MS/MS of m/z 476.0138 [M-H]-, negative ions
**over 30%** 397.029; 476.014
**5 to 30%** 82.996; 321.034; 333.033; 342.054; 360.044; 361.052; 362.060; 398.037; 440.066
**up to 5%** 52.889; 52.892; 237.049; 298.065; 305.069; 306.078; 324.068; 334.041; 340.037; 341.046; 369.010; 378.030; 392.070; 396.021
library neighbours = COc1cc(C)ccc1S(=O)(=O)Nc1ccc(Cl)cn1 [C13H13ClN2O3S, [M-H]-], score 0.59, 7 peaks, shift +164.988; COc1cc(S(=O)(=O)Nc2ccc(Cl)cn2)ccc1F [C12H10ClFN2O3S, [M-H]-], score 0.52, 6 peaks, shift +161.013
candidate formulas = C23H13Cl2N5OS (-1.5 ppm), C20H14Cl2FN5O2S (-3.9 ppm), C21H6ClF2N7O3 (+4.6 ppm); 222 CHNOPSFCl formulas within 5 ppm
formula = C20H14Cl2FN5O2S
fragments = 398.037 C19H11Cl2FN5-, 378.030 C19H10Cl2N5-, 362.060 C19H10ClFN5-, 342.054 C19H9ClN5-
smiles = CS(=O)(=O)Nc1cc(-c2ccc3ncnc(Nc4ccc(F)c(Cl)c4)c3c2)cnc1Cl
instrument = Orbitrap ID-X, MSn scans merged into one pseudo-MS2
collision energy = merged NCE 20/40/45/60
